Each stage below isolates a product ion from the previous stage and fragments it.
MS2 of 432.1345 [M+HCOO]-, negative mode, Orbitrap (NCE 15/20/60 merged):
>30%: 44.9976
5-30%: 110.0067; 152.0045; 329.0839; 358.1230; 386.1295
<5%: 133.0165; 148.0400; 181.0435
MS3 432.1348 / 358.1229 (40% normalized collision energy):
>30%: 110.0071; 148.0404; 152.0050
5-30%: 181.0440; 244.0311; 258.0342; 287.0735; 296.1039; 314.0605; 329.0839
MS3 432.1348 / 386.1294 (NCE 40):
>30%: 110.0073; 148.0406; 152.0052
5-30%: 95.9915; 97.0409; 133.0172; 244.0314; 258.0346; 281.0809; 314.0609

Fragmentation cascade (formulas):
C19H22N5O5S-, minus CH2O2 gives C18H20N5O3S-
1. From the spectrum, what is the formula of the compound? C18H21N5O3S
2. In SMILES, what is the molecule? CCNC(=O)Cn1cc(-c2csc(-c3ccc(OCC)c(OC)c3)n2)nn1
